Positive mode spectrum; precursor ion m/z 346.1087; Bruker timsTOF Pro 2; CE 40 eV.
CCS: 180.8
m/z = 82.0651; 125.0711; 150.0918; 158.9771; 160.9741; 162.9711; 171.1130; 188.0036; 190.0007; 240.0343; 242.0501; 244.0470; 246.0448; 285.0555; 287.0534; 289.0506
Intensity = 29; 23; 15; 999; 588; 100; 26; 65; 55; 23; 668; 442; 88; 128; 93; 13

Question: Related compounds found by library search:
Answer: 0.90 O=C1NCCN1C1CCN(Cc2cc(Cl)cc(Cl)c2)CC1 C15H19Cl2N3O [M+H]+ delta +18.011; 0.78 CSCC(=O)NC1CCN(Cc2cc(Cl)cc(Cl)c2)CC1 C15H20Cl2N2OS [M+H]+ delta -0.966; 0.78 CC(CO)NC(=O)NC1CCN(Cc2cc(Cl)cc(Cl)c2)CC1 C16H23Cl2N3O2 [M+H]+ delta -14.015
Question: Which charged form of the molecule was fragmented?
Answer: [M+H]+
Question: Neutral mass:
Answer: 345.1011
Question: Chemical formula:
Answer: C15H21Cl2N3O2
Question: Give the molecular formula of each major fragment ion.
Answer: 285.0555 C13H15Cl2N2O+; 242.0501 C12H14Cl2N+; 158.9771 C7H5Cl2+
Question: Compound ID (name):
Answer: 1-{1-[(3,5-dichlorophenyl)methyl]piperidin-4-yl}-3-(2-hydroxyethyl)urea
Question: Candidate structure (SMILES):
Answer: O=C(NCCO)NC1CCN(Cc2cc(Cl)cc(Cl)c2)CC1
